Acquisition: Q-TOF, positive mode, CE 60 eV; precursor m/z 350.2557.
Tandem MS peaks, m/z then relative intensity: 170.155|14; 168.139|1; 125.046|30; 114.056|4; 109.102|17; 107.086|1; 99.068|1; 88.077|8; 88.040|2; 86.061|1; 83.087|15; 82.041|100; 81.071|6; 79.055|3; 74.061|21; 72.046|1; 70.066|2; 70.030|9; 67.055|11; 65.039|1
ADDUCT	[M+H]+
FORMULA	C18H31N5O2
SMILES	C1C(C2CCCCC2)OCCN1C(=O)NCc1ncnn1C(C)(C)C
